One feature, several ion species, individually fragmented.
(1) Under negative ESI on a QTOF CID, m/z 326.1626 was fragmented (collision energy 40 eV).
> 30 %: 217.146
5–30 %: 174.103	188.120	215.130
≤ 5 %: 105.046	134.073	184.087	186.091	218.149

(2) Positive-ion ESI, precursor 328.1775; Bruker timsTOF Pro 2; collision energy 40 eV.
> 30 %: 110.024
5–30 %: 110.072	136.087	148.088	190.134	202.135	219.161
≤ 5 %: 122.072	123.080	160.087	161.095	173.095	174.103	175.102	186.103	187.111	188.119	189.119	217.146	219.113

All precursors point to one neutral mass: 327.1699 from 326.1626 as [M-H]-, 327.1702 from 328.1775 as [M+H]+.
What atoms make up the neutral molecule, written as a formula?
C17H21N5O2
Major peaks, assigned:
from the [M-H]- precursor, 217.146 C12H17N4-; 215.130 C12H15N4-; 188.120 C11H14N3-; 174.103 C10H12N3-
Annotated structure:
C1(c2n[nH]c(C3CN(C(=O)c4ncoc4C)CC3C3CC3)n2)CC1
